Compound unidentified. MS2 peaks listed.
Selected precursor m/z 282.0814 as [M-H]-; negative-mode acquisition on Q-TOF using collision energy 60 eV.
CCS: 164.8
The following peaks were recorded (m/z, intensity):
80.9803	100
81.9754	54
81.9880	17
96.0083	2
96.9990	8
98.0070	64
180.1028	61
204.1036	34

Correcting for [M-H]-, the parent compound comes out at 282.0814 + 1.0073 = 283.0887 Da.
Considering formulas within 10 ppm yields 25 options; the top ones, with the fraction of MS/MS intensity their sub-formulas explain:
C10H18FNO5S -1.0 ppm, 100%
C13H17NO4S +3.0 ppm, 100%
C11H14FN5OS -5.8 ppm, 100%
C8H18ClN5O2S +6.0 ppm, 100%
C7H18N5O3PS +6.6 ppm, 100%
Rather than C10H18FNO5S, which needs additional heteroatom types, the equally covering C13H17NO4S is selected (+3.0 ppm, RDBE 6).
Interpreting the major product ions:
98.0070 C4H4NS-, loss of C9H12O4
96.9990 C4H3NS-, loss of C9H13O4
81.9880 C4H2S-, loss of C9H14NO4
80.9803 C4HS-, loss of C9H15NO4
Explained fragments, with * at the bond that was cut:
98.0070 *Nc1cc(*)cs1
96.9990 *Nc1cc(*)cs1
81.9880 *c1csc(*)c1
80.9803 *c1csc(*)c1
Conclusion: rac-5-[(2R,3R)-3-(propan-2-yl)oxolane-2-amido]thiophene-3-carboxylic acid, C13H17NO4S, CC(C)C1CCOC1C(=O)Nc1cc(C(=O)O)cs1.
